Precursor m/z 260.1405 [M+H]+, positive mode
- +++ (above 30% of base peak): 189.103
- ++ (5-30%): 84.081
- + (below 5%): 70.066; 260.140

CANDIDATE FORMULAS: C9H20F3N3S (+0.8 ppm), C8H19F2N3O4 (-4.4 ppm), C14H17N3O2 (+4.4 ppm), C9H15F2N7 (-9.6 ppm); 13 CHNOPSFCl formulas within 10 ppm
FORMULA: C14H17N3O2
FRAGMENTS: 84.081 C5H10N+
SMILES: CC(NC1CC1)C(=O)NCc1noc2ccccc12
INSTRUMENT: Bruker timsTOF Pro 2
COLLISION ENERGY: 20 eV
